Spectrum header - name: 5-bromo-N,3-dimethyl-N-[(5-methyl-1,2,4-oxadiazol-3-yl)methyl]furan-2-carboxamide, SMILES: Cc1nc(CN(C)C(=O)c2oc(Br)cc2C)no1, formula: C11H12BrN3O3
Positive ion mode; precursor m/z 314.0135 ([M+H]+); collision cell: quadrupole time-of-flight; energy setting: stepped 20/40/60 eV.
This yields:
above 30% of base peak: m/z 186.939 [C6H4BrO2+]
5-30%: m/z 130.949 [C4H4Br+]	154.062 [C6H8N3O2+]	229.982 [C8H9BrNO2+]
below 5%: m/z 240.961	314.013 [C11H13BrN3O3+]
